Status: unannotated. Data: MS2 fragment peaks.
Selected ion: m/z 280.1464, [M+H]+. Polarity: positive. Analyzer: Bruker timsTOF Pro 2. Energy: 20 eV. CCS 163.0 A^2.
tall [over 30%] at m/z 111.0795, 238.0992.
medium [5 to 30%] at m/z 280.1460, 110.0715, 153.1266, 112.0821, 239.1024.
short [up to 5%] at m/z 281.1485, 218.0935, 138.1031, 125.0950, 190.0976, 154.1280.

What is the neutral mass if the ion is [M+H]+? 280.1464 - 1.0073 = 279.1391 Da.
Formula: C14H18FN3O2, +2.9 ppm, RDBE 7 (one of 14 candidates at 10 ppm).
Annotated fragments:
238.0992 C11H13FN3O2+, loss of propene (C3H6)
218.0935 C11H12N3O2+, loss of C3H7F
110.0715 C5H8N3+, loss of C9H11FO2
Fragment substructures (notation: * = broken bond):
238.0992 *Oc1cc(F)ccc1OCc1nnc(C)n1C
218.0935 *Oc1cc(*)ccc1OCc1nnc(C)n1C
110.0715 *Cc1nnc(C)n1C
Formula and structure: C14H18FN3O2; Cc1nnc(COc2ccc(F)cc2OC(C)C)n1C
